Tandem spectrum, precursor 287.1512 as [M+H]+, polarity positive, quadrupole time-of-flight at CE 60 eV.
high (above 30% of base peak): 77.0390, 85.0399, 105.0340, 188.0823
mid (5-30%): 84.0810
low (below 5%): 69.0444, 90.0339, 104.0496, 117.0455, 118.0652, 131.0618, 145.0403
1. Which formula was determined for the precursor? C15H19N4O2+
2. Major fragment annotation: 188.0823 C10H10N3O+; 145.0403 C8H5N2O+; 85.0399 C3H5N2O+; 84.0810 C5H10N+; 77.0390 C6H5+
3. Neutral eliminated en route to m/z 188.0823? C5H9NO
4. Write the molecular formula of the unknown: C15H18N4O2
5. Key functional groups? amide; aniline nitrogen; benzene ring; pyrrolidine
6. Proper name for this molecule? 2-[methyl(5-phenyl-1,2,4-oxadiazol-3-yl)amino]-1-(pyrrolidin-1-yl)ethan-1-one
7. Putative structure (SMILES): CN(CC(=O)N1CCCC1)c1noc(-c2ccccc2)n1
